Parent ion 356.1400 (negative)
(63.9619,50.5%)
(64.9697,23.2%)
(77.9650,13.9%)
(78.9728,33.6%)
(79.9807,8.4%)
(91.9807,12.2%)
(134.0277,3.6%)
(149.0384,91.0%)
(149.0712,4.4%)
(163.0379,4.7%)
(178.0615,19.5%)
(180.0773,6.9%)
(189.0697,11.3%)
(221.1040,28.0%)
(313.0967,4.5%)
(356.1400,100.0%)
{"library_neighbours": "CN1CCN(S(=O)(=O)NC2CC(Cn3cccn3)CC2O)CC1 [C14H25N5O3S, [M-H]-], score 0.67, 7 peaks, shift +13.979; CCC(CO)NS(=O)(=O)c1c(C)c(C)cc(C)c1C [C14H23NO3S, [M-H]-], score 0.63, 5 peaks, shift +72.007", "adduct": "[M-H]-", "formula": "C14H23N5O4S", "fragments": "149.0384 C4H9N2O2S-, 78.9728 HNO2S-, 63.9619 O2S-", "smiles": "Cn1c(N2CCC(NS(=O)(=O)N3CCCC3)C2)cc(=O)n(C)c1=O", "instrument": "Orbitrap ID-X", "collision_energy": "stepped or merged NCE 20/30/60"}
